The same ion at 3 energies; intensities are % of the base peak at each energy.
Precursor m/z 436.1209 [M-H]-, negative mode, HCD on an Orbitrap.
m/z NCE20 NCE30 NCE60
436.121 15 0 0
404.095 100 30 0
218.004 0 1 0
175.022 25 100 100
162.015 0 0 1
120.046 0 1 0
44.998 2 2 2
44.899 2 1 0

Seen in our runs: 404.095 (C23H18NO4S-) tops the low-energy scan, 175.022 (C10H7OS-) tops the high-energy scan.
formula: C24H23NO5S
class: Organoheterocyclic compounds > Azoles > Oxazoles
smiles: COC(Cc1ccc(OCCc2nc(-c3ccccc3)oc2C)c2ccsc12)C(=O)O
name: Aleglitazar
